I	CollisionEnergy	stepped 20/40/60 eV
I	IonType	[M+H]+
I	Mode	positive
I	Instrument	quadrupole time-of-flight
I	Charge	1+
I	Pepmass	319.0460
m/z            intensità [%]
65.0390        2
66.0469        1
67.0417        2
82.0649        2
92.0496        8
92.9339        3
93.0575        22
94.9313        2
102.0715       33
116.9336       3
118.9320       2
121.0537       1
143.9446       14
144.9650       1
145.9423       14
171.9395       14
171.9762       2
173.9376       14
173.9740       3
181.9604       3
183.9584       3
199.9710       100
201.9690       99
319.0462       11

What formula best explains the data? C12H16BrFN2O2. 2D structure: CCn1cc(Br)cc1C(=O)N1CC(F)CC1CO.
